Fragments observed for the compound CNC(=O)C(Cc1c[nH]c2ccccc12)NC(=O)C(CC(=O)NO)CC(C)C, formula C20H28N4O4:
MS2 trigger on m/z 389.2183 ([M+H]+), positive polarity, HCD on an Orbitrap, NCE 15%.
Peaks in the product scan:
130.0653[159](C9H8N+) 159.0918[999](C10H11N2+) 187.0866[27](C11H11N2O+) 201.1025[354](C12H13N2O+) 218.1292[323](C12H16N3O+) 227.1395[664](C11H19N2O3+) 297.1603[99](C18H21N2O2+) 325.1551[288](C19H21N2O3+) 338.1860[32](C20H24N3O2+) 356.1972[778](C20H26N3O3+) 358.1765[107](C19H24N3O4+)
